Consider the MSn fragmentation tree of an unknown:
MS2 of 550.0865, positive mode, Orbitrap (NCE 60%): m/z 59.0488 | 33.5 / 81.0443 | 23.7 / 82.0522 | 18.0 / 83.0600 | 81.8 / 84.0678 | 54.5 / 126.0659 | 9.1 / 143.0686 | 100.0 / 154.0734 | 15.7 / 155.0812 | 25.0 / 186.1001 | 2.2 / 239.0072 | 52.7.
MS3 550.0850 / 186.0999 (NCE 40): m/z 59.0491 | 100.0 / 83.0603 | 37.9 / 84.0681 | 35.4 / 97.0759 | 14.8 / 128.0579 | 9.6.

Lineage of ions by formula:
C21H23ClF2N3O8S+, minus C13H9ClF2NO5S gives C8H14N2O3+
- Adduct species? [M+H]+
- What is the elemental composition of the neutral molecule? C21H22ClF2N3O8S
- Tentative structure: Fc1cc(S(=O)(=O)N2CCN(C(=O)OCCOC)CC2C(=O)NO)cc(F)c1Oc1ccc(Cl)cc1
